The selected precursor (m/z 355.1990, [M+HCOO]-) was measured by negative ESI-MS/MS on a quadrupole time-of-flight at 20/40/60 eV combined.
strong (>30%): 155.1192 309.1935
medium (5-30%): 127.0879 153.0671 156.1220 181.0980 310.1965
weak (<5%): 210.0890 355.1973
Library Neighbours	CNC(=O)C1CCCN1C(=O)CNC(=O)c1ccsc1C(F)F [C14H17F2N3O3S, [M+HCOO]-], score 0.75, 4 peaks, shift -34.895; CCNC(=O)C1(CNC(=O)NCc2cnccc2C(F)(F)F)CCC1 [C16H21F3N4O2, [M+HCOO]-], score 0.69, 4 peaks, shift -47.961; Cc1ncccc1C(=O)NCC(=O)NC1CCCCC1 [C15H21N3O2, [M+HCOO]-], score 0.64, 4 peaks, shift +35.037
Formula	C15H26N4O3
Groups	amide, urea
Smiles	O=C(CNC(=O)NCCNC(=O)C1CC1)NC1CCCCC1
Name	N-cyclohexyl-2-({[2-(cyclopropylformamido)ethyl]carbamoyl}amino)acetamide
